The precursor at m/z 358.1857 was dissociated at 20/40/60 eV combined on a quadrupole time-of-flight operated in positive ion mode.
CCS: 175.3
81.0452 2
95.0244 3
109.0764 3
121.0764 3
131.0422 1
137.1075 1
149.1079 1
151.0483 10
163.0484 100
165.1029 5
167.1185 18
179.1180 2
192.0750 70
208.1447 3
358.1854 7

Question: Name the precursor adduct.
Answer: [M+H]+
Question: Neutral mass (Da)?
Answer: 357.1776
Question: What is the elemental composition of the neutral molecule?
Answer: C16H22F3N5O
Question: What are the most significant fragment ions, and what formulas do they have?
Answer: 192.0750 C7H9F3N3+; 167.1185 C9H15N2O+; 163.0484 C6H6F3N2+
Question: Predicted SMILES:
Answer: CCn1nccc1C1OCCC1CNCc1nccn1CC(F)(F)F
